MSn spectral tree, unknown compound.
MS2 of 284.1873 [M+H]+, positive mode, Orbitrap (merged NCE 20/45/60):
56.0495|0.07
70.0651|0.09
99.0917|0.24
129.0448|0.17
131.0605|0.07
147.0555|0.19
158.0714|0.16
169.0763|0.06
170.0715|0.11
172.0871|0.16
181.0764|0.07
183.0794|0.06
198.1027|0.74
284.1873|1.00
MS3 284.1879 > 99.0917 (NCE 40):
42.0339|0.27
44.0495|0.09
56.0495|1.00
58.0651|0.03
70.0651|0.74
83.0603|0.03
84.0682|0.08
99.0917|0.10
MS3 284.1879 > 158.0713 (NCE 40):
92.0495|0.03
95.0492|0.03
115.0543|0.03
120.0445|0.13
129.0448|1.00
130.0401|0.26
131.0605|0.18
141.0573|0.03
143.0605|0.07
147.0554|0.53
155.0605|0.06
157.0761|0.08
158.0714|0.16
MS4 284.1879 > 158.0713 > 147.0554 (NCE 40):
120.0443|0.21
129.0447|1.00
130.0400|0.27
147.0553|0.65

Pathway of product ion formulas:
C16H22N5+ -(C11H11N3)-> C5H11N2+
C16H22N5+ -(C7H14N2)-> C9H8N3+
Top-ranked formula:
C16H21N5
Write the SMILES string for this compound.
c1ccc2nc(N3CCC(N4CCNCC4)C3)cnc2c1
